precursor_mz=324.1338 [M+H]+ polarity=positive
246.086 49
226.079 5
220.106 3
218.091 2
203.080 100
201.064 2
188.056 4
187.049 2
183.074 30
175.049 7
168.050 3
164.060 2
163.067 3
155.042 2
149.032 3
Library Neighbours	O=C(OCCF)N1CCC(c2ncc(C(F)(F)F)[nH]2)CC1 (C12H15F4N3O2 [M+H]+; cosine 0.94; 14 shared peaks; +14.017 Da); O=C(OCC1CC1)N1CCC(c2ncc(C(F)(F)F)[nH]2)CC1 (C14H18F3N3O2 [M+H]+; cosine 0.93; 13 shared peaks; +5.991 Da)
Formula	C13H17F4N3O2
Fragments	203.080 C9H10F3N2+
Rdbe	5
Smiles	O=C(OCCCF)N1CCC(c2ncc(C(F)(F)F)[nH]2)CC1
Name	3-fluoropropyl 4-[5-(trifluoromethyl)-1H-imidazol-2-yl]piperidine-1-carboxylate
Instrument	Bruker timsTOF Pro 2
Collision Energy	40 eV
Ccs	164.4
